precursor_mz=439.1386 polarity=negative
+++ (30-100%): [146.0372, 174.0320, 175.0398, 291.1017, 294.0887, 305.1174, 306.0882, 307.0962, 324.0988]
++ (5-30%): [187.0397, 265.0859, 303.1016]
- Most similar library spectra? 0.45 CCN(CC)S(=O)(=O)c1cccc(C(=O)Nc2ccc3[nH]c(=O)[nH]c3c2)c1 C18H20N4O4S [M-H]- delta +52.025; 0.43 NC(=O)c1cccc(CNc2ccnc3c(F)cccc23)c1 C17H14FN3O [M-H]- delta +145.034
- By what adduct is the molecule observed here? [M-H]-
- What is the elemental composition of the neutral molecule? C24H24O8
- Class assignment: Phenylpropanoids and polyketides / Depsides and depsidones
- Metabolite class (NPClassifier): Polyketides / Aromatic polyketides / Depsidones
- What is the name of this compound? Auranticin A
- Compound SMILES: c12c(C(C)=CC)cc(OC)c(C)c1OC(=O)c1c(C(C)=CC(=O)O)cc(O)c(CO)c1O2
- Taxonomic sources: Pycnidiophora aurantiaca
- MS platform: Orbitrap ID-X
- Collision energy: NCE 60%
